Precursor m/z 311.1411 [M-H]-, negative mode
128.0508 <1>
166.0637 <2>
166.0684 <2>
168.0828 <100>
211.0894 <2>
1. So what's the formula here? C18H20N2O3
2. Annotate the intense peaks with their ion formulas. 168.0828 C12H10N-
3. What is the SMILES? O=C(NCC1(O)CCOC1)c1cc(C2CC2)nc2ccccc12
4. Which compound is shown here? 2-cyclopropyl-N-[(3-hydroxyoxolan-3-yl)methyl]quinoline-4-carboxamide
5. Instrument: Bruker timsTOF Pro 2
6. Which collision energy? 40 eV
7. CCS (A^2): 180.8
